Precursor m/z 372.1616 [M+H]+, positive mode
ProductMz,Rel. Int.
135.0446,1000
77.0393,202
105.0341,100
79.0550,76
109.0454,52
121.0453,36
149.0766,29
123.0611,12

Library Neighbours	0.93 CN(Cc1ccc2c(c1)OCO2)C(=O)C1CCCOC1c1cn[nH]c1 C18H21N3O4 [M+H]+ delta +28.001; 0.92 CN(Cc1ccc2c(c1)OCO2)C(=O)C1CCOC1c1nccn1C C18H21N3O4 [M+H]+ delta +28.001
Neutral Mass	371.1533
Candidate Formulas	C11H23F2N7O3S (-2.1 ppm), C21H22FNO4 (+2.8 ppm), C15H24F3NO6 (-3.4 ppm), C13H24ClF6N3 (-5.3 ppm), C22H23F2NS (+6.5 ppm); 76 CHNOPSFCl formulas within 10 ppm
Formula	C21H22FNO4
Diagnostic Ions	135.0446 = methylenedioxybenzyl or methoxybenzoyl, 109.0454 = fluorobenzyl
Smiles	N(C)(Cc1ccc2c(c1)OCO2)C(=O)C1(c2ccc(F)cc2)CCOCC1
Instrument	Bruker timsTOF Pro 2
Collision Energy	60 eV
Ccs	183.6
